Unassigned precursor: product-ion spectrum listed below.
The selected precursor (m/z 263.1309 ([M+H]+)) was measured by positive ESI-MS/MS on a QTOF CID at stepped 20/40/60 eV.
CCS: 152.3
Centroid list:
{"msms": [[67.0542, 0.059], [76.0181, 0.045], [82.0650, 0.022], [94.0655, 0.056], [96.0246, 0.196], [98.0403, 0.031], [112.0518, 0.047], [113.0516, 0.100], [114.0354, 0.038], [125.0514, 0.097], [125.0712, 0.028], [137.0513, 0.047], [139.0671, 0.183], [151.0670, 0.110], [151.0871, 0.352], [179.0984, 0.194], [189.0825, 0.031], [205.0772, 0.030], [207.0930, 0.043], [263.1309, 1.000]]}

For [M+H]+ the neutral molecule weighs 263.1309 - 1.0073 = 262.1236.
Even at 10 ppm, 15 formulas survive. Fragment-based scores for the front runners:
C10H16F2N4O2 -1.9 ppm, 71%
C13H15FN4O +2.4 ppm, 97%
C11H20FN2O2P -3.9 ppm, 68%
C13H15FN4O was retained as the molecular formula: +2.4 ppm, RDBE 8, best fragment agreement.
Fragment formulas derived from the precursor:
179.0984 C10H12FN2+, loss of C3H4N2O
151.0871 C8H11N2O+, loss of C5H5FN2
151.0670 C8H8FN2+, loss of C5H8N2O
139.0671 C7H8FN2+, loss of C6H8N2O
137.0513 C7H6FN2+, loss of C6H10N2O
125.0514 C6H6FN2+, loss of C7H10N2O
113.0516 C5H6FN2+, loss of C8H10N2O
96.0246 C5H3FN+, loss of C8H13N3O
67.0542 C5H7+, loss of C8H9FN4O
These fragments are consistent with 3-fluoro-2-[3-(3-methyl-1,2,4-oxadiazol-5-yl)piperidin-1-yl]pyridine, C13H15FN4O (Cc1noc(C2CCCN(c3ncccc3F)C2)n1).
